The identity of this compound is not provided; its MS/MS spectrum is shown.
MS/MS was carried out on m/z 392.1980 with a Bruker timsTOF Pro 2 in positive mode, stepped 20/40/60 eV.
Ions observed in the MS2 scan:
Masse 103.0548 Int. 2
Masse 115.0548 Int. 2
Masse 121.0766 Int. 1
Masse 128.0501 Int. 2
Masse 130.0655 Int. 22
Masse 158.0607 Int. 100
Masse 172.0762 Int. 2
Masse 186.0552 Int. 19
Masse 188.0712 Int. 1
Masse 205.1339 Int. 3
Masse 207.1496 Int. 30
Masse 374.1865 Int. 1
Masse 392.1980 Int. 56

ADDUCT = [M+H]+
NEUTRAL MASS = 391.1896
PRECURSOR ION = C23H26N3O3+
FRAGMENTS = 207.1496 C12H19N2O+, 158.0607 C10H8NO+, 130.0655 C9H8N+
FORMULA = C23H25N3O3
RDBE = 13
GROUPS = amide, alcohol, aniline nitrogen, benzene ring, pyridine, piperidine
SMILES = O=C(Cc1cc2ccccc2[nH]c1=O)Nc1ccccc1N1CCC(CO)CC1
